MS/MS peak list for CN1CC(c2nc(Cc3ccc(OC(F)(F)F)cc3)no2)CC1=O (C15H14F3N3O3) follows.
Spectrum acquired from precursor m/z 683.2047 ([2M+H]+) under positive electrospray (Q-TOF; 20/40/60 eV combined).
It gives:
strong [above 30% of base peak]	342.107
medium [5-30%]	98.060
weak [below 5%]	256.108; 271.069; 322.100
